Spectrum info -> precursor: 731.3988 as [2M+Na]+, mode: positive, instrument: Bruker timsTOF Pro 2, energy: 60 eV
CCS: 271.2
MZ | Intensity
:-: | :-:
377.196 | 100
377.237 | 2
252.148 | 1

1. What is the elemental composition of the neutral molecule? C20H26N4O2
2. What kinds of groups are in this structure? amide; lactam; benzene ring; pyrazole
3. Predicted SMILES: Cc1ccc(-n2nc(C(C)(C)C)cc2NC(=O)CN2CCCC2=O)cc1
4. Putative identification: N-[3-tert-butyl-1-(4-methylphenyl)-1H-pyrazol-5-yl]-2-(2-oxopyrrolidin-1-yl)acetamide
